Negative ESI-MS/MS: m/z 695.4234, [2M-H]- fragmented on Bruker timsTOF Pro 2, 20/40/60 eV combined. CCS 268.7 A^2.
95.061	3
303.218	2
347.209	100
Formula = C18H28N4O3
Precursor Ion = C36H55N8O6-
Name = 2-{3-[3-(3,5-dimethyl-1H-pyrazol-1-yl)piperidin-1-yl]-2-oxoazepan-1-yl}acetic acid
Smiles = Cc1cc(C)n(C2CCCN(C3CCCCN(CC(=O)O)C3=O)C2)n1
